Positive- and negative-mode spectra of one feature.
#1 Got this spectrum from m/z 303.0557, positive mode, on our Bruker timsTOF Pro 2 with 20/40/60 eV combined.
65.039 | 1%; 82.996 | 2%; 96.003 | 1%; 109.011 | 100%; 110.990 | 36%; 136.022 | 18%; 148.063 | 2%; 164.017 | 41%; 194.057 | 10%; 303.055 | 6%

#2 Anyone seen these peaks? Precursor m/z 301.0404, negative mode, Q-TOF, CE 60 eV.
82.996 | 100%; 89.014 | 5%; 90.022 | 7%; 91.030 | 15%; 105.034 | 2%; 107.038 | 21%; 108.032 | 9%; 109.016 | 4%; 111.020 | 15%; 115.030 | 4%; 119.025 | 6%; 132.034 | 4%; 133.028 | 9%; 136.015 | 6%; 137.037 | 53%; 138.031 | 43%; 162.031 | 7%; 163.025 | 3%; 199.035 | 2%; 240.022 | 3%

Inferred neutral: 302.0484 from 303.0557 as [M+H]+; 302.0477 from 301.0404 as [M-H]-
Question: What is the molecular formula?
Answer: C13H10N4O3S
Question: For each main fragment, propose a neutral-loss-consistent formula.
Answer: from the [M+H]+ precursor, 164.017 C8H6NOS+; 136.022 C7H6NS+
Question: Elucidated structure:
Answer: c1ccsc1-c1nc(CNc2ccc([N+](=O)[O-])cn2)co1
Question: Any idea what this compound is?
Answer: 5-nitro-N-{[2-(thiophen-2-yl)-1,3-oxazol-4-yl]methyl}pyridin-2-amine
